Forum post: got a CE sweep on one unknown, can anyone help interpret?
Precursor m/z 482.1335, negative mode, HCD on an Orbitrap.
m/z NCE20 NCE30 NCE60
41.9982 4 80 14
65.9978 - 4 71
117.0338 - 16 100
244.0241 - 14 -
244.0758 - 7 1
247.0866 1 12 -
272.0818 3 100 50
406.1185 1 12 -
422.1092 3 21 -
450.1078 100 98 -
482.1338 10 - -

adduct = [M-H]-
fragments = 450.1078 C26H16N3O5-, 406.1185 C25H16N3O3-, 272.0818 C17H10N3O-, 247.0866 C16H11N2O-, 41.9982 CNO-
formula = C27H21N3O6
smiles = C(=O)(Nc1cc(C(=O)OC)ccc1C(=O)OC)c1c(-c2ccccc2)c(-c2ccccc2)n[nH]c1=O
